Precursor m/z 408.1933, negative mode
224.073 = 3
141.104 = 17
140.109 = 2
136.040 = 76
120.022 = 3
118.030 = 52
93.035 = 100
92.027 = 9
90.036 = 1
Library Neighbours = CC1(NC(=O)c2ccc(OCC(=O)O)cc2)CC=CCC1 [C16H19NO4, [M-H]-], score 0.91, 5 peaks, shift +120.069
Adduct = [M-H]-
Candidate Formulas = C23H27N3O4 (+1.0 ppm), C26H26F3N (-2.8 ppm), C17H29F2N3O6 (-4.6 ppm), C21H24FN7O (-5.0 ppm); 86 CHNOPSFCl formulas within 10 ppm
Formula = C23H27N3O4
Smiles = NC(=O)CC1CCCN(C(=O)CC(NC(=O)c2ccc(O)cc2)c2ccccc2)C1
Instrument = Bruker timsTOF Pro 2
Collision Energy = 60 eV
Ccs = 196.2
